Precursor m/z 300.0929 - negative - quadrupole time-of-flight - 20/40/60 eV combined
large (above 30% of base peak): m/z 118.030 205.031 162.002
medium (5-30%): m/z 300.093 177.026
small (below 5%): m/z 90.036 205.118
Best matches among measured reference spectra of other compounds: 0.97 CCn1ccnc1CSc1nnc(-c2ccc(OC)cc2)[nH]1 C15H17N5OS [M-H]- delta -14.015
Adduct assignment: [M-H]-
Formula: C14H15N5OS
Predicted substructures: methoxy; thioether; benzene ring; imidazole
Any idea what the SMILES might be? COc1ccc(-c2nnc(SCc3nccn3C)[nH]2)cc1
Q: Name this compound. 3-(4-methoxyphenyl)-5-{[(1-methyl-1H-imidazol-2-yl)methyl]sulfanyl}-4H-1,2,4-triazole
